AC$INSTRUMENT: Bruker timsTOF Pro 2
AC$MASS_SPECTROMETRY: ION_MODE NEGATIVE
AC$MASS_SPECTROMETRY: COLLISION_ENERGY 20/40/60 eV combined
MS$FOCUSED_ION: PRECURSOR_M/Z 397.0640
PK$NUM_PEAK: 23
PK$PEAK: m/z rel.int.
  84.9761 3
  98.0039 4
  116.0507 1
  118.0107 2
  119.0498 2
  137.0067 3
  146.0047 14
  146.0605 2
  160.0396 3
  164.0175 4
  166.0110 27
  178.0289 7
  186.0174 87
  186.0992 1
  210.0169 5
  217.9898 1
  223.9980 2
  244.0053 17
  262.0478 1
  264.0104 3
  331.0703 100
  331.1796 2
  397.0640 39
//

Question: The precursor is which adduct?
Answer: [M-H]-
Question: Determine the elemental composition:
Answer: C18H14F4N2O2S
Question: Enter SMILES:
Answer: O=C(Nc1cc(C(F)(F)F)ccc1F)C1CSCN1C(=O)c1ccccc1
